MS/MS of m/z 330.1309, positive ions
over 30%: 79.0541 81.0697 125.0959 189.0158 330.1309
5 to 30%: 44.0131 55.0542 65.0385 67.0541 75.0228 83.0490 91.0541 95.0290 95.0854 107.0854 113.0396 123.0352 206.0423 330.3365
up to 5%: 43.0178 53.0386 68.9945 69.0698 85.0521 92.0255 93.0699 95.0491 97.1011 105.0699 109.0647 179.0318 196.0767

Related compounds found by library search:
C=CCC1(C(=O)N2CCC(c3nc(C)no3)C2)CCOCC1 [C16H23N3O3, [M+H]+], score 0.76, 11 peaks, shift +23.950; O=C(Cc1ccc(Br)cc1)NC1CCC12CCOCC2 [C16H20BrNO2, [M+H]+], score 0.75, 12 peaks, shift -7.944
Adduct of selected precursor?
[M+H]+
So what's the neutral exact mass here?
329.1239
Possible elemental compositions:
C12H17F2N7S (+0.6 ppm), C16H18F3NO3 (-0.8 ppm), C19H20FNOS (-4.1 ppm); 28 CHNOPSFCl formulas within 5 ppm
Which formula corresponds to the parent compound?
C16H18F3NO3
SMILES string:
O=C(NC1CCC12CCOCC2)c1cccc(OC(F)(F)F)c1
MS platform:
Orbitrap ID-X, MSn scans merged into one pseudo-MS2
Which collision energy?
NCE 20/30/40/60 merged
